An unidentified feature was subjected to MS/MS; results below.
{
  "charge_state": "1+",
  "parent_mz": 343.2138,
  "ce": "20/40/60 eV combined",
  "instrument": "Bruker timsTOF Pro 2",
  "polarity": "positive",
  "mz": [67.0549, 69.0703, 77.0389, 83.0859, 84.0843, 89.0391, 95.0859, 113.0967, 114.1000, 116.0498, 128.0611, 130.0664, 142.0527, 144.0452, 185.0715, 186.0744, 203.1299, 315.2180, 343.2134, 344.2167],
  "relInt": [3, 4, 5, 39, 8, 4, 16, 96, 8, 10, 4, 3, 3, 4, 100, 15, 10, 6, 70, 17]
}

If [M+H]+ is correct, the neutral compound is 343.2138 - 1.0073 = 342.2065 Da.
Exam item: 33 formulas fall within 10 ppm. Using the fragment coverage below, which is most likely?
C10H28FN8O2P +2.4 ppm, 79%
C19H26N4O2 +2.8 ppm, 84%
C9H24F2N10O2 +3.9 ppm, 79%
Selected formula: C19H26N4O2 (error +2.8 ppm, RDBE 9).
Identify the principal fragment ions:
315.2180 C18H27N4O+, loss of carbon monoxide (CO)
203.1299 C11H15N4+, loss of C8H12O2
185.0715 C11H9N2O+, loss of C8H18N2O
116.0498 C8H6N+, loss of C11H21N3O2
113.0967 C7H13O+, loss of C12H14N4O
95.0859 C7H11+, loss of C12H16N4O2
83.0859 C6H11+, loss of C13H16N4O2
Conclusion: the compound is CC(C)C1CCOC1C(=O)N1CCC(Nc2ccc(C#N)cn2)CC1, formula C19H26N4O2.
